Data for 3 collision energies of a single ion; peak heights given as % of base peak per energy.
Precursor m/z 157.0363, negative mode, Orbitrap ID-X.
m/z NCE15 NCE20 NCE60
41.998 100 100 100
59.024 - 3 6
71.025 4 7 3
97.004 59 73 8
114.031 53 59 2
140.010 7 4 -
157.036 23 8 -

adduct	[M-H]-
fragments	114.031 C3H4N3O2-; 97.004 C3HN2O2-; 41.998 CNO-
formula	C4H6N4O3
smiles	NC(=O)NC1NC(=O)NC1=O
name	allantoin
